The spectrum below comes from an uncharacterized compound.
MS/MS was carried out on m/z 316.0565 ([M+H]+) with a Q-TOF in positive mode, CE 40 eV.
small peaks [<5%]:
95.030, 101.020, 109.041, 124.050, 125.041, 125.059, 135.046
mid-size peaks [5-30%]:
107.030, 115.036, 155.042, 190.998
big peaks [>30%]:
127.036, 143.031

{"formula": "C12H11F2N3O3S", "smiles": "Cc1cc(F)c(S(=O)(=O)Nc2nnc(C3CC3)o2)cc1F"}
